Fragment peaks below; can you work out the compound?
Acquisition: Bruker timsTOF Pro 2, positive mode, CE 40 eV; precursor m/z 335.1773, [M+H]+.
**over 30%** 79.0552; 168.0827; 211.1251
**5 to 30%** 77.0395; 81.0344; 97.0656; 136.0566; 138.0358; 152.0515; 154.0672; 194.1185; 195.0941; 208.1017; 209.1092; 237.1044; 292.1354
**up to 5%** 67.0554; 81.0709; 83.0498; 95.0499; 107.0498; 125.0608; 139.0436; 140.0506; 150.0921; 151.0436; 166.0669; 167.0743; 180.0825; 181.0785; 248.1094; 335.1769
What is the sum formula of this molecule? C18H23FN2O3. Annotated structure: COc1cc(F)ccc1N1CCN(C(=O)C2CC3CCC2O3)CC1.
